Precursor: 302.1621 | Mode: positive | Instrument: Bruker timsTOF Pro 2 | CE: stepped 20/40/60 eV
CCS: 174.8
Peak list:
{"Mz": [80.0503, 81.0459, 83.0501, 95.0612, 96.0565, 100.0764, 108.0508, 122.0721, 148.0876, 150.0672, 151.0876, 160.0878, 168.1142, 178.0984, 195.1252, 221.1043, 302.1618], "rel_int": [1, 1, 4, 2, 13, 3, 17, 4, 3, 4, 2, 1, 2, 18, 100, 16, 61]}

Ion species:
[M+H]+
Precursor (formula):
C15H20N5O2+
Propose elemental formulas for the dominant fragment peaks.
221.1043 C10H13N4O2+; 195.1252 C9H15N4O+; 178.0984 C9H12N3O+
Fragment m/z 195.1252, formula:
C9H15N4O+
Identify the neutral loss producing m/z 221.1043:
C5H7N
What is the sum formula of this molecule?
C15H19N5O2
Structure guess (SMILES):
Cc1cc[nH]c1C(=O)NC1CCOCC1Nc1ccncn1
